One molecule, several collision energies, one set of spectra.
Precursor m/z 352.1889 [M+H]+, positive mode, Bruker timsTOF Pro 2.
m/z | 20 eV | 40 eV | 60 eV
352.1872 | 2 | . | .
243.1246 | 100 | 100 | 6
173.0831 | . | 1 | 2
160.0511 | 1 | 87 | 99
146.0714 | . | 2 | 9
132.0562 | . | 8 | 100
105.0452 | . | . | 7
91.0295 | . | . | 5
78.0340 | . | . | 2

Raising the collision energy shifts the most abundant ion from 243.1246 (C13H15N4O+) to 132.0562 (C7H6N3+).
What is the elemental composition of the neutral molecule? C18H21N7O
Inferred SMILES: c12cc(C(=O)N3CCCC3Cn3cc(C4CC4)nn3)cnc1n(C)cn2
